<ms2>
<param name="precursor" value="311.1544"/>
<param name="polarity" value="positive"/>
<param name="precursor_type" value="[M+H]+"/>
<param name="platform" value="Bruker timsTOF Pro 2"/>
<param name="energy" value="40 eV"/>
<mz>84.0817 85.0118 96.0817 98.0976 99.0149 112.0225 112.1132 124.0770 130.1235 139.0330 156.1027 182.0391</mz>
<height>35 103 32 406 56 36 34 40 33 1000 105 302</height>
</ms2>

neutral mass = 310.1463
fragments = 182.0391 C7H8N3OS+, 139.0330 C6H7N2S+, 98.0976 C6H12N+
formula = C14H22N4O2S
groups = methoxy, urea, piperidine
smiles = COC1(C)CCCN(C(=O)NCc2nnc(C3CC3)s2)C1
